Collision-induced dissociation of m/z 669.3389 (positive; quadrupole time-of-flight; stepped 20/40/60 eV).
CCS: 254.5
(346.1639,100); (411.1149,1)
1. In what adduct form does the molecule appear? [2M+Na]+
2. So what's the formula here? C18H21N5O
3. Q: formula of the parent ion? C36H42N10NaO2+
